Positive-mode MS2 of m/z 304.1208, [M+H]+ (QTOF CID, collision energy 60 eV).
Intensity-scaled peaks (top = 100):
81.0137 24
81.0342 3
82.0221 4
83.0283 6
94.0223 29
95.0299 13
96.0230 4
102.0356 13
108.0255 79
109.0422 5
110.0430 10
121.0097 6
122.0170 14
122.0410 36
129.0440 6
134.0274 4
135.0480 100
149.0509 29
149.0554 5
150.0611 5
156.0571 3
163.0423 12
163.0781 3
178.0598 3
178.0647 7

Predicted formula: C14H14FN5O2. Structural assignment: Cc1nnnn1-c1ccc(C(=O)N2C3COCC2C3)c(F)c1. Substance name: 6-[2-fluoro-4-(5-methyl-1H-1,2,3,4-tetrazol-1-yl)benzoyl]-3-oxa-6-azabicyclo[3.1.1]heptane.
